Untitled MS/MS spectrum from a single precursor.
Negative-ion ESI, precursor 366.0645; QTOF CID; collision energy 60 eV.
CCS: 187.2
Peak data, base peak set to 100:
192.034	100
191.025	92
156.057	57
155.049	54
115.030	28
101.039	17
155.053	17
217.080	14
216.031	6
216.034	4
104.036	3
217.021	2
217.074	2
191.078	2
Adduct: [M-H]-
Neutral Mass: 367.0724
Precursor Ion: C19H13ClN3O3-
Formula: C19H14ClN3O3
Smiles: c1cccc2c1C(=O)OC(C(=O)Nc1ccc(Cl)cc1-n1cccn1)C2
